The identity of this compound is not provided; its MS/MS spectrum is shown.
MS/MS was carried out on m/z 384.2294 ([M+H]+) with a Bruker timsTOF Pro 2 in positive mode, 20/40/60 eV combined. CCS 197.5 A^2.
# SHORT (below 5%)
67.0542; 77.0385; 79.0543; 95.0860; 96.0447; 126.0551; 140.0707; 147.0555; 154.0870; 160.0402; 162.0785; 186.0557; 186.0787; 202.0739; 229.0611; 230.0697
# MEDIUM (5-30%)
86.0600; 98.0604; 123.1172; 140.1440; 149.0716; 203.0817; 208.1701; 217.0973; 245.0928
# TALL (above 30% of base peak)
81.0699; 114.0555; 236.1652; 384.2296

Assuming [M+H]+, subtracting the adduct gives 384.2294 - 1.0073 = 383.2221 Da for the neutral.
Got 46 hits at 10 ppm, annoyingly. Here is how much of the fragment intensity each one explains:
C22H29N3O3 +3.2 ppm, 99%
C12H27F2N9O3 +4.3 ppm, 92%
C16H30N7O2P +5.9 ppm, 98%
C15H26FN9O2 +7.2 ppm, 90%
Scoring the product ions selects C22H29N3O3 (mass error +3.2 ppm, RDBE 10).
Observed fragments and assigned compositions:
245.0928 C13H13N2O3+, loss of C9H17N
208.1701 C13H22NO+, loss of C9H8N2O2
140.1440 C9H18N+, loss of C13H12N2O3
86.0600 C4H8NO+, loss of C18H22N2O2
81.0699 C6H9+, loss of C16H21N3O3
Annotated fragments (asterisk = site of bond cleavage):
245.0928 *C(=O)CCCc1nc(-c2ccc(OC)cc2)no1
208.1701 *CCCC(=O)N1CCCC2CCCCC21
140.1440 *N1CCCC2CCCCC21
81.0699 *C1CCCCC1*
Confirmed: O(C)c1ccc(-c2noc(CCCC(=O)N3CCCC4CCCCC43)n2)cc1 (C22H29N3O3).
